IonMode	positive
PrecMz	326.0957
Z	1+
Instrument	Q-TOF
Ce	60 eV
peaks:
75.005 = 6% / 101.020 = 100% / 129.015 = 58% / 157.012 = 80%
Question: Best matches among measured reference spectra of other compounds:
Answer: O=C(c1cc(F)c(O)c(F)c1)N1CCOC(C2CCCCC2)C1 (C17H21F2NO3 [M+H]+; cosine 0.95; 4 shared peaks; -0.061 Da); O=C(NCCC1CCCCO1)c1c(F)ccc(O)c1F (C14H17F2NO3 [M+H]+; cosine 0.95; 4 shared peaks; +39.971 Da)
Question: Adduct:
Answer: [M+H]+
Question: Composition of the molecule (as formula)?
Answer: C14H13F2N3O4
Question: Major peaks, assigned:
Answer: 129.015 C6H3F2O+, 101.020 C5H3F2+
Question: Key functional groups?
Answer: amide; phenol; benzene ring; piperidine; aryl fluoride
Question: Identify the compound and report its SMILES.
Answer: N1(C(=O)c2ccc(F)c(O)c2F)CCC(c2n[nH]c(=O)o2)CC1
